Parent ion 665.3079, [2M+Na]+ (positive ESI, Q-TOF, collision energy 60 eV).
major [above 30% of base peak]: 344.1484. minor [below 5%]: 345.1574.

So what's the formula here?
C18H19N5O
Identify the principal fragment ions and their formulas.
344.1484 C18H19N5NaO+
